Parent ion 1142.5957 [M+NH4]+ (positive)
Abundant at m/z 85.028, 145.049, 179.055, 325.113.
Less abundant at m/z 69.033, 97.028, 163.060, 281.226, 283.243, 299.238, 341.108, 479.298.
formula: C53H88O25
smiles: COC1CC(OC2CCC3(C)C(=CCC4C3CCC3(C)C(C(C)O)CCC43O)C2)OC(C)C1OC1OC(C)C(OC2OC(COC3OC(COC4OC(CO)C(O)C(O)C4O)C(O)C(O)C3O)C(O)C(O)C2O)C(OC)C1O
instrument: Orbitrap ID-X
collision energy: NCE 15/20/60 merged
